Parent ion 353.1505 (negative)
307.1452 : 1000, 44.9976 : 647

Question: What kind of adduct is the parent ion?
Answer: [M+HCOO]-
Question: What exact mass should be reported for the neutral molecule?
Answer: 308.1525
Question: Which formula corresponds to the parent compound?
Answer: C19H20N2O2
Question: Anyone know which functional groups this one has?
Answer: amide; benzene ring
Question: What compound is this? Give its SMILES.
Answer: CCN(C(=O)c1cccc(NC(=O)C2CC2)c1)c1ccccc1
Question: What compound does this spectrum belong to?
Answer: 3-[(cyclopropylcarbonyl)amino]-N-ethyl-N-phenylbenzamide
Question: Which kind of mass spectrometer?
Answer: Orbitrap ID-X
Question: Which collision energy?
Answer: 15% (normalized)
